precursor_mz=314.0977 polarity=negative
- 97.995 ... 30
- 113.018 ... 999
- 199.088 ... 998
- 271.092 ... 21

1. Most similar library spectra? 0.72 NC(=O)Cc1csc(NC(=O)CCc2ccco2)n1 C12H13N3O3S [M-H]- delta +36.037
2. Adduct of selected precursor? [M-H]-
3. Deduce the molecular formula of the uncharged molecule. C16H17N3O2S
4. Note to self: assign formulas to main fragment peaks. 113.018 C4H5N2S-, 97.995 C3H2N2S-
5. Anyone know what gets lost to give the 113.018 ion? C12H11NO2
6. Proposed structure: c12ccccc1C(C(=O)Nc1nc(CC(N)=O)cs1)CCC2
7. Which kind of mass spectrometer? Bruker timsTOF Pro 2
8. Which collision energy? 40 eV
9. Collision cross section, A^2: 179.2
